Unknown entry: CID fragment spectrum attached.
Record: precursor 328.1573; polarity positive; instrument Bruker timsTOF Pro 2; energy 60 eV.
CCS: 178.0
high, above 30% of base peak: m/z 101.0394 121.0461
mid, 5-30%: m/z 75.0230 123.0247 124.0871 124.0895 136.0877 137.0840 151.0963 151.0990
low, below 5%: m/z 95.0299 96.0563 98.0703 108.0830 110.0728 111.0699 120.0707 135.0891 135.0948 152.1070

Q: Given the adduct [M+H]+, what is the neutral mass? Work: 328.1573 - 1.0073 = 327.1500 Da.
Of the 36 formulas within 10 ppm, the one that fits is C17H18FN5O (+1.5 ppm, RDBE 11).
How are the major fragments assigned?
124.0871 C6H10N3+, loss of C11H9FN2O
95.0299 C6H4F+, loss of C11H15N5O
75.0230 C6H3+, loss of C11H16FN5O
With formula C17H18FN5O, the structure that explains the spectrum is CCc1nnc2n1CCN(Cc1ncc(-c3ccc(F)cc3)o1)C2.
